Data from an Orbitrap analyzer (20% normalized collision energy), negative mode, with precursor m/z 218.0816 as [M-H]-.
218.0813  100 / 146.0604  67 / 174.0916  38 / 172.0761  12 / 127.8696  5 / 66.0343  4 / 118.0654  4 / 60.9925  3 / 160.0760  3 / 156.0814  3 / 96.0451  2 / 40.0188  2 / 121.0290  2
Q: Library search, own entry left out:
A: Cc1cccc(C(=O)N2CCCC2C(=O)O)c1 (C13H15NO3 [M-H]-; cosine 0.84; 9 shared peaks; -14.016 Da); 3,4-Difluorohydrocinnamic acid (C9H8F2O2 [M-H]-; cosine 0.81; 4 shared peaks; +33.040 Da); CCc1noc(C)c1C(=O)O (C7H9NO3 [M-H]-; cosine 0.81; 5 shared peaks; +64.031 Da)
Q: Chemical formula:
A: C12H13NO3
Q: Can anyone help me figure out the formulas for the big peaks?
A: 174.0916 C11H12NO-; 172.0761 C11H10NO-; 146.0604 C9H8NO-; 118.0654 C8H8N-; 66.0343 C4H4N-
Q: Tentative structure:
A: C(=O)(O)C1CCCN1C(=O)c1ccccc1
